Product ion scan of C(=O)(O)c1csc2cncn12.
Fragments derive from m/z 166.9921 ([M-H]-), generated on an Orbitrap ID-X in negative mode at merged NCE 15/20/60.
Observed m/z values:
(57.975 14%) | (65.014 11%) | (70.983 4%) | (81.975 9%) | (95.991 3%) | (123.002 100%) C5H3N2S- | (166.992 2%) C6H3N2O2S-
